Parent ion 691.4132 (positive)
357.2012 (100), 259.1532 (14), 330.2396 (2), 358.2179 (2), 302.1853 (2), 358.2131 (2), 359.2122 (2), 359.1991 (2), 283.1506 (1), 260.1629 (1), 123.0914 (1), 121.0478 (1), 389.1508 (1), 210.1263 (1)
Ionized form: [2M+Na]+. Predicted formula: C16H26N6O2. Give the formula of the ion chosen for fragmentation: C32H52N12NaO4+. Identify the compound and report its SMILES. CCCn1c(C)nnc1CN1CCCC(O)(Cc2nc(C)no2)C1. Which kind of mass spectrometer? Bruker timsTOF Pro 2. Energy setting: stepped 20/40/60 eV. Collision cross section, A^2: 256.1.
